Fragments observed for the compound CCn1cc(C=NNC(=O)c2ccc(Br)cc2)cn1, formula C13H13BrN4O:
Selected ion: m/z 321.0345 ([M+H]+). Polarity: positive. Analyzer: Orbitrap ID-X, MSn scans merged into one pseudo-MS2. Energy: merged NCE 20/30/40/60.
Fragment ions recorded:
122.0710 100
94.0399 99
182.9439 87
321.0342 75
182.9554 45
76.0306 42
172.9596 24
97.0758 21
75.0228 19
67.0289 13
69.0445 12
199.9704 9
154.9489 8
95.0350 6
50.0151 5
181.9599 5
40.0182 3
197.9547 3
44.0130 3
